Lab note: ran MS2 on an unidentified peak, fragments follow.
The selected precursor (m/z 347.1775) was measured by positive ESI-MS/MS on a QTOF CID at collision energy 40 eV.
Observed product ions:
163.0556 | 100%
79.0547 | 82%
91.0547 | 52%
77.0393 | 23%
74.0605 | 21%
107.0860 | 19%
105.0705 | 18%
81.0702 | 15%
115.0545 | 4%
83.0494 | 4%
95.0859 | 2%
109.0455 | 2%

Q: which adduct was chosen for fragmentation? [M+H]+
So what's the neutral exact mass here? 346.1693
Looking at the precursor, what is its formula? C19H24FN2O3+
Annotate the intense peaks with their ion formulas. 163.0556 C10H8FO+, 115.0545 C9H7+, 107.0860 C8H11+, 91.0547 C7H7+, 83.0494 C5H7O+, 81.0702 C6H9+, 79.0547 C6H7+, 74.0605 C3H8NO+
Assignment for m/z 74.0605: C3H8NO+
Q: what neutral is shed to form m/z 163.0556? C9H16N2O2
Are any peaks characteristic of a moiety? 109.0455 = fluorobenzyl
What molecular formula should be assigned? C19H23FN2O3
Sum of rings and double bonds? 9
Which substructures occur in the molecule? urea, benzene ring, furan, aryl fluoride
Candidate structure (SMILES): Cc1c(CNC(=O)NC2CCOC(C3CC3)C2)oc2ccc(F)cc12
